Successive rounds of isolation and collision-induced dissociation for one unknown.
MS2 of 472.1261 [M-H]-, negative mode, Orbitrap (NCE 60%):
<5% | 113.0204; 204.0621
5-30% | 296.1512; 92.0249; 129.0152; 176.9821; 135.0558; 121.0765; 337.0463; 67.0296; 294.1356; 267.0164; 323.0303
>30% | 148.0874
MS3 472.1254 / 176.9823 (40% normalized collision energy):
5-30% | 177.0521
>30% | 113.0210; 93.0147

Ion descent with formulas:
C22H20F2N5O3S-, minus C16H17N5O gives C6H3F2O2S-
- Formula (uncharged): C22H21F2N5O3S
- Structure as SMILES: Nc1nccc(C2CCCN(C(=O)c3cccc(NS(=O)(=O)c4ccc(F)c(F)c4)c3)C2)n1
